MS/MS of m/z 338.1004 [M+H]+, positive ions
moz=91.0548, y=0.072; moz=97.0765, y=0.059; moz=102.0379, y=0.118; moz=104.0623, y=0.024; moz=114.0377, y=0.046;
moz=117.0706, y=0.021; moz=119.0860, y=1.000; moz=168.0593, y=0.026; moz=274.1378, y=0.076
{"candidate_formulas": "C12H20NO8P (+1.4 ppm), C9H18F3N3O5S (+3.6 ppm), C15H19N3O2S2 (+3.7 ppm); 82 CHNOPSFCl formulas within 10 ppm", "formula": "C15H19N3O2S2", "fragments": "119.0860 C9H11+; 91.0548 C7H7+", "smiles": "c1(C)cc(C)cc(CS(=O)(=O)c2nnc(N3CCCC3)s2)c1", "instrument": "Bruker timsTOF Pro 2", "collision_energy": "40 eV"}
